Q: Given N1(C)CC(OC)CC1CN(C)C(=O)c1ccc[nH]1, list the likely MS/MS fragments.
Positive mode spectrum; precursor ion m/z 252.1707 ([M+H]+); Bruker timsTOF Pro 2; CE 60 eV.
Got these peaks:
MAJOR, > 30 %	80.0511 [C5H6N+], 81.0585 [C5H7N+], 82.0660 [C5H8N+], 94.0299 [C5H4NO+], 94.0663 [C6H8N+], 96.0820 [C6H10N+], 128.1081 [C7H14NO+]
MODERATE, 5–30 %	84.0819 [C5H10N+]
CCS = 153.6
